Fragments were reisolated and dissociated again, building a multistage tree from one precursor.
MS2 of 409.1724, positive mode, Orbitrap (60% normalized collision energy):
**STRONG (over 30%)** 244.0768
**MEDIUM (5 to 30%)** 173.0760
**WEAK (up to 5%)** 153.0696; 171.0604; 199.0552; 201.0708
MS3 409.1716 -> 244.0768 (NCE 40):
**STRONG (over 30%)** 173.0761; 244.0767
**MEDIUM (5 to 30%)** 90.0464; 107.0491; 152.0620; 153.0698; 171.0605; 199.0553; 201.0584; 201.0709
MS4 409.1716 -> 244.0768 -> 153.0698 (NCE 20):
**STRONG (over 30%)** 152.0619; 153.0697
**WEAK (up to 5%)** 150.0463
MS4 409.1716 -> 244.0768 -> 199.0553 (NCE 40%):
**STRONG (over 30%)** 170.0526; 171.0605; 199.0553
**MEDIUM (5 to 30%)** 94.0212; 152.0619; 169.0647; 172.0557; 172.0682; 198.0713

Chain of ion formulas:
C24H23F2N2O2+ -(C10H12FN)-> C14H11FNO2+ -(CH3NO)-> C13H8FO+
{"adduct": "[M+H]+", "formula": "C24H22F2N2O2", "smiles": "NC(=O)c1ccc(Oc2ccc(CN3CCCC3c3cccc(F)c3)cc2)c(F)c1"}
